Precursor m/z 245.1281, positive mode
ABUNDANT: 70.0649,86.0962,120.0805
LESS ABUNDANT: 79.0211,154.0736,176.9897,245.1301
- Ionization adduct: [M+H]+
- Candidate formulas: C11H20ClF3 (+1.1 ppm), C14H16N2O2 (-1.5 ppm), C9H17ClN6 (+2.1 ppm); 7 CHNOPSFCl formulas within 5 ppm
- Formula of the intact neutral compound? C14H16N2O2
- Which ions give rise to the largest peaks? 154.0736 C7H10N2O2+, 120.0805 C8H10N+, 70.0649 C4H8N+
- Which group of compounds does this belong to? Carboxylic acids and derivatives / Amino acids, peptides, and analogues
- NP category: Amino acids and Peptides > Small peptides > Dipeptides
- Molecular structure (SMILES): O=C1NC(Cc2ccccc2)C(=O)N2CCCC12
- Instrument: Orbitrap ID-X
- Energy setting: NCE 30%
